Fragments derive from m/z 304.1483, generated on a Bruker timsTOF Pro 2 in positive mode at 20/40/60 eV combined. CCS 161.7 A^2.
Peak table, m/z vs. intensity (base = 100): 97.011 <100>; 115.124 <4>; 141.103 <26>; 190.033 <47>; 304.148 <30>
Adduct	[M+H]+
Formula	C16H21N3OS
Smiles	C1CN(C(=O)c2cccn2Cc2cccs2)CC1CNC
